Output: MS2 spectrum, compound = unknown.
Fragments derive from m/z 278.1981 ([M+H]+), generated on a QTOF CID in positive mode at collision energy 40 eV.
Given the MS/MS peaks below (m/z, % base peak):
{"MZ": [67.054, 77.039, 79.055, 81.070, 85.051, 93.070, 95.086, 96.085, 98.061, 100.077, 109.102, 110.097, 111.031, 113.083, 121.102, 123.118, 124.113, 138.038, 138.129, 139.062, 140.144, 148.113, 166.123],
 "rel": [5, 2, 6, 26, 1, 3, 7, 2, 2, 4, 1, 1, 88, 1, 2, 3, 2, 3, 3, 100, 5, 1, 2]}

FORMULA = C14H23N5O
SMILES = CCn1cc(NC(=O)N2CCC(C)C3(CCC3)C2)nn1
NAME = N-(1-ethyl-1H-1,2,3-triazol-4-yl)-9-methyl-6-azaspiro[3.5]nonane-6-carboxamide
